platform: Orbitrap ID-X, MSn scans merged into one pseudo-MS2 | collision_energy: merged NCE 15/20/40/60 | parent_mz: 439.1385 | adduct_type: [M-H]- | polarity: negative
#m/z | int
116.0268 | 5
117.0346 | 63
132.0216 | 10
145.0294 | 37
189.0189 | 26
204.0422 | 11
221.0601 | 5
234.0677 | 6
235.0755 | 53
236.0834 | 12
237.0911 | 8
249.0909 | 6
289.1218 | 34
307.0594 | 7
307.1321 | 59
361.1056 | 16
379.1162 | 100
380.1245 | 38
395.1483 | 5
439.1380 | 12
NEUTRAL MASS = 440.1471
FORMULA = C24H24O8
FRAGMENTS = 380.1245 C22H20O6-; 379.1162 C22H19O6-; 361.1056 C22H17O5-; 307.1321 C20H19O3-; 289.1218 C20H17O2-; 189.0189 C10H5O4-; 145.0294 C9H5O2-; 117.0346 C8H5O-
CLASS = Lipids and lipid-like molecules > Fatty Acyls > Fatty acid esters
NP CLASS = Shikimates and Phenylpropanoids / Lignans / Neolignans
SMILES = COC(=O)C1(Cc2ccc(O)c(CC3OC3(C)C)c2)OC(=O)C(O)=C1c1ccc(O)cc1
NAME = Butyrolactone III
MAIN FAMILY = Trichocomaceae
